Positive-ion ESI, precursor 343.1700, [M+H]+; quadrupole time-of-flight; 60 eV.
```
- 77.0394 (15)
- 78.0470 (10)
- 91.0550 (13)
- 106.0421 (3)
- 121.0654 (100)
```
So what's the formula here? C16H26N2O4S. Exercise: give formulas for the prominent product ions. 121.0654 C8H9O+, 91.0550 C7H7+, 77.0394 C6H5+. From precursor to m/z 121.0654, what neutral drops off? C8H18N2O3S. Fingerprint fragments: 121.0654 = methoxybenzyl, 91.0550 = benzyl/tropylium, 77.0394 = phenyl. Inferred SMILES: C(COC)S(=O)(=O)N1CCCN(Cc2ccc(OC)cc2)CC1.
